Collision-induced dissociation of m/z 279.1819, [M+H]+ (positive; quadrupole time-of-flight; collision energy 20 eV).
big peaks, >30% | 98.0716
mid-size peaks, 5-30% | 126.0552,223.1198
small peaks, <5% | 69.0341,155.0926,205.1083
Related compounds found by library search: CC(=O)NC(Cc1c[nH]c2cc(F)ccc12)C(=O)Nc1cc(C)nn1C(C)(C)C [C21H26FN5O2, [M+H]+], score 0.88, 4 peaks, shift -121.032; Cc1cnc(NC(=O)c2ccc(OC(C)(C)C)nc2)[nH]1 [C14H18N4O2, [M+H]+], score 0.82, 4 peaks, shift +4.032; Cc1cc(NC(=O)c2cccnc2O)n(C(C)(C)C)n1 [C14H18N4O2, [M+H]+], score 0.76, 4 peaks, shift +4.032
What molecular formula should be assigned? C14H22N4O2
Can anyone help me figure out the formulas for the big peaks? 223.1198 C10H15N4O2+; 126.0552 C6H8NO2+; 98.0716 C4H8N3+
Which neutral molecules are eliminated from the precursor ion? C4H8 (butene) to 223.1198
Degree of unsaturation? 6
Moieties: amide; pyrazole
Proposed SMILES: Cc1cc(NC(=O)CNC(=O)C2CC2)n(C(C)(C)C)n1
